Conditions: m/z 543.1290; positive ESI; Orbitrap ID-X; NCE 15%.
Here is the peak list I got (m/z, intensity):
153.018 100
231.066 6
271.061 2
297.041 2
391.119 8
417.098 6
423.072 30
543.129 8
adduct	[M+H]+
candidate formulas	C12H28Cl2F4N8O5S (+0.1 ppm), C30H22O10 (+0.8 ppm), C15H28F6N2O8S2 (+4.8 ppm); 337 CHNOPSFCl formulas within 5 ppm
formula	C30H22O10
fragments	423.072 C22H15O9+; 417.098 C24H17O7+; 391.119 C23H19O6+; 231.066 C13H11O4+; 153.018 C7H5O4+
class	Biflavonoids and polyflavonoids
groups	ketone; phenol; benzene ring
smiles	O=C1CC(c2ccc(O)cc2)Oc2c1c(O)cc(O)c2C1C(=O)c2c(O)cc(O)cc2OC1c1ccc(O)cc1
main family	Clusiaceae
